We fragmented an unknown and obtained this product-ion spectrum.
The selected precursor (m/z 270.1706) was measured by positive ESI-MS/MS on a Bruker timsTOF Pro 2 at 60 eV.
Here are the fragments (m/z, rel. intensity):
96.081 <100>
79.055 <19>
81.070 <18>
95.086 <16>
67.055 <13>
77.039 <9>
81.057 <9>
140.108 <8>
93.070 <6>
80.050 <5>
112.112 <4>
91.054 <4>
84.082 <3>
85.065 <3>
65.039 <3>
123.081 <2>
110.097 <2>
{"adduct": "[M+H]+", "formula": "C14H23NO4", "smiles": "O=C(O)CCC1CCCN(C(=O)C2CCCOC2)C1"}
